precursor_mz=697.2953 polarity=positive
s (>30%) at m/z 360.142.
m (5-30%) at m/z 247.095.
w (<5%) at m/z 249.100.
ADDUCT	[2M+Na]+
FORMULA	C17H23NO6
FRAGMENTS	360.142 C17H23NNaO6+
GROUPS	carboxylic acid, amide, benzene ring, morpholine
NAME	4-[4-(2-ethoxyphenoxy)butanoyl]morpholine-3-carboxylic acid
SMILES	CCOc1ccccc1OCCCC(=O)N1CCOCC1C(=O)O
INSTRUMENT	Bruker timsTOF Pro 2
COLLISION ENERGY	20/40/60 eV combined
CCS	238.0
